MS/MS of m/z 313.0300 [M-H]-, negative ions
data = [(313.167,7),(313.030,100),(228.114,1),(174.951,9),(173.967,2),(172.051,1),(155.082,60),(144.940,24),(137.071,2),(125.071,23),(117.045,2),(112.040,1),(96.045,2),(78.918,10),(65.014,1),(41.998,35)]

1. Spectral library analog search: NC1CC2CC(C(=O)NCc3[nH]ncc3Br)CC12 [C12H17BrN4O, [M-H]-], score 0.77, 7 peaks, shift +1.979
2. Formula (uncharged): C11H15BrN4O2
3. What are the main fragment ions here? 155.082 C7H11N2O2-; 144.940 C3H2BrN2-; 125.071 C6H9N2O-; 78.918 Br-; 41.998 CNO-
4. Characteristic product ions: 78.918 = bromide, 41.998 = cyanate
5. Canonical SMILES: O=C(NCc1[nH]ncc1Br)C12CNCC1COC2
6. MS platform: Orbitrap ID-X
7. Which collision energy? NCE 20/45/60 merged
